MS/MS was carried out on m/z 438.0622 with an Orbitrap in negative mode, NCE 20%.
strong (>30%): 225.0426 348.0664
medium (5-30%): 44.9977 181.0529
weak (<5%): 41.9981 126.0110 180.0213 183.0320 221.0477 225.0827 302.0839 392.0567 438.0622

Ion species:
[M+HCOO]-
Neutral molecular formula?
C18H17Cl2N3O3
Putative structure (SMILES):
O=C(NCc1ccc(Cl)cc1)NCC1CN(c2ccc(Cl)cc2)C(=O)O1
